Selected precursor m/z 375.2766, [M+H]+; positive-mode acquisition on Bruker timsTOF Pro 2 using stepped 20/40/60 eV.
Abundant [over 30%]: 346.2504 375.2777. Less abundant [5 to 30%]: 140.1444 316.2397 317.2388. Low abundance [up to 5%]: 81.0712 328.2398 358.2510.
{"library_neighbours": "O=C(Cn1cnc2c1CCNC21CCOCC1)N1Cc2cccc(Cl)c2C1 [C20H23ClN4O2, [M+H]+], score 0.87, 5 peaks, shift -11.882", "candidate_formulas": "C19H39N2O3P (-1.4 ppm), C21H34N4O2 (+3.1 ppm), C16H32F2N8 (-6.6 ppm); 17 CHNOPSFCl formulas within 10 ppm", "formula": "C21H34N4O2", "precursor_ion": "C21H35N4O2+", "fragments": "346.2504 C20H32N3O2+, 316.2397 C19H30N3O+, 140.1444 C9H18N+", "smiles": "CC(C)C1CCCCCN1C(=O)Cn1cnc2c1CCNC21CCOCC1"}
